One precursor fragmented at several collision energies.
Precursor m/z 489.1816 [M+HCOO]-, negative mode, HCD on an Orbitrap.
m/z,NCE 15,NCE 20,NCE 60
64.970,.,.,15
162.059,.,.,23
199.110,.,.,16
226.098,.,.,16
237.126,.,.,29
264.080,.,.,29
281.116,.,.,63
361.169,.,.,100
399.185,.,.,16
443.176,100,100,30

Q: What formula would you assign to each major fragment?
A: 443.176 C22H27N4O4S-; 399.185 C21H27N4O2S-; 264.080 C12H14N3O2S-; 226.098 C13H12N3O-; 64.970 HO2S-
Q: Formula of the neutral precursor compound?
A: C22H28N4O4S
Q: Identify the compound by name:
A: 3-[3-(AZEPANE-1-SULFONYL)-4-METHYLPHENYL]-2-ETHYL-4H,5H,6H,7H,8H-PYRAZOLO[1,5-A][1,3]DIAZEPINE-5,8-DIONE
Q: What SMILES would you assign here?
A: CCc1nn2c(c1-c1ccc(C)c(S(=O)(=O)N3CCCCCC3)c1)NC(=O)CCC2=O
